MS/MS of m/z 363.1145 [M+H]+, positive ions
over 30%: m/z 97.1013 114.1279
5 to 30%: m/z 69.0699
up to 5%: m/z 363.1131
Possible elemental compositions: C23H19ClO2 (-0.4 ppm), C12H17F2N6O3P (+1.2 ppm), C15H23ClN2O4S (+1.4 ppm), C13H22N4O4S2 (-2.8 ppm), C13H14N8O5 (-4.1 ppm); 121 CHNOPSFCl formulas within 10 ppm
Composition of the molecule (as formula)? C15H23ClN2O4S
Which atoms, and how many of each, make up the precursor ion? C15H24ClN2O4S+
Which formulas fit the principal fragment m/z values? 114.1279 C7H16N+, 97.1013 C7H13+
Identify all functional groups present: ester, methoxy, primary amine, sulfonamide, benzene ring, aryl chloride
Which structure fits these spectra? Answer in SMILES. COC(=O)c1cc(Cl)cc(S(=O)(=O)NC(C)(CN)CC(C)C)c1
Instrument: Bruker timsTOF Pro 2
Collision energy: stepped 20/40/60 eV
CCS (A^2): 189.8
